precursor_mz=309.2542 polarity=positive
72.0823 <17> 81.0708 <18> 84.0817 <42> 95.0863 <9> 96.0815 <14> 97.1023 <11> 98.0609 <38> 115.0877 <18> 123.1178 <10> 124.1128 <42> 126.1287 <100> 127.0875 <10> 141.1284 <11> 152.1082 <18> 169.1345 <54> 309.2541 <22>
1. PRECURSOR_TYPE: [M+H]+
2. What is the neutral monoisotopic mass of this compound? 308.2464
3. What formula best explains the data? C18H32N2O2
4. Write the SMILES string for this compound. CC(C)(CNC(=O)N(CC1CC1)C1CCC1)C1CCOCC1
5. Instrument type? Bruker timsTOF Pro 2
6. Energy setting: 40 eV
7. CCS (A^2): 176.7
